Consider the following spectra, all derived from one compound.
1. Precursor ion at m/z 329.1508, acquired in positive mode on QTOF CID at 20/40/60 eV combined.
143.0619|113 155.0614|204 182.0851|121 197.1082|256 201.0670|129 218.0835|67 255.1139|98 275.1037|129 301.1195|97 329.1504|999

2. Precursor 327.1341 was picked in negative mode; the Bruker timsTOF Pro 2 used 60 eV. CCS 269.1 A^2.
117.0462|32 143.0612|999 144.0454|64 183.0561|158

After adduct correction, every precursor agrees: 328.1435 from 329.1508 as [M+H]+; 328.1414 from 327.1341 as [M-H]-.
Question: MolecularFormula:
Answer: C18H20N2O4
Question: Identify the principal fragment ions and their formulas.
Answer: from the [M-H]- precursor, 183.0561 C11H7N2O-, 144.0454 C9H6NO-, 143.0612 C9H7N2-
Question: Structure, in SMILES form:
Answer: CCOC(=O)c1cc(NC(=O)COCC2CC2)c2ccccc2n1
